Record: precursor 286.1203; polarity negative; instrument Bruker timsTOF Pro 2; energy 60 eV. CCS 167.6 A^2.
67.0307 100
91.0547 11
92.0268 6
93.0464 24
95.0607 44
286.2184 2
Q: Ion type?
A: [M-H]-
Q: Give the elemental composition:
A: C15H17N3O3
Q: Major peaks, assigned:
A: 95.0607 C5H7N2-; 93.0464 C5H5N2-; 92.0268 C4H2N3-; 91.0547 C7H7-; 67.0307 C3H3N2-
Q: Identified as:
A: 3-{2-[(1-ethyl-1H-pyrazol-4-yl)formamido]ethyl}benzoic acid
Q: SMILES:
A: CCn1cc(C(=O)NCCc2cccc(C(=O)O)c2)cn1
